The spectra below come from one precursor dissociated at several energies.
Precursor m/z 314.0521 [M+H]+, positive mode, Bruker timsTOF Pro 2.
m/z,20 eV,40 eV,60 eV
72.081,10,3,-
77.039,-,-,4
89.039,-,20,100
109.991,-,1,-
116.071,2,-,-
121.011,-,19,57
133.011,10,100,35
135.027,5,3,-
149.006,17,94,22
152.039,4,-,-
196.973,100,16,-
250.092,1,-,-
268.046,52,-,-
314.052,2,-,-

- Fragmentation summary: 268.046 C12H14NO2S2+, 196.973 C8H5O2S2+, 133.011 C8H5S+, 72.081 C4H10N+
- Elemental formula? C13H15NO4S2
- Structure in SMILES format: CCCN(CC(=O)O)S(=O)(=O)c1csc2ccccc12
